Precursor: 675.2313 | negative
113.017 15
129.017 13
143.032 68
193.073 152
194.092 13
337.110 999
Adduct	[2M-H]-
Formula	C15H16F2N4O3
Fragments	193.073 C8H9N4O2-, 143.032 C7H5F2O-
Smiles	c1(F)ccc(F)c(OC)c1C(=O)NCC1CCOC1c1ncn[nH]1
Instrument	Bruker timsTOF Pro 2
Collision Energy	40 eV
Ccs	240.7
